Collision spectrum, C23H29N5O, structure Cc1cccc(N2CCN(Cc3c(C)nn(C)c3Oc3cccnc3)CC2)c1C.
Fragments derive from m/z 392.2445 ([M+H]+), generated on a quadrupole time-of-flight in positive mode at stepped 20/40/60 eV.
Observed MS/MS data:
strong (>30%): 202.099 [C11H12N3O+]
medium (5-30%): 131.073 [C9H9N+] 130.066 [C9H8N+] 175.087 [C10H11N2O+]
weak (<5%): 159.068 78.034 [C5H4N+] 161.072 [C9H9N2O+] 158.062
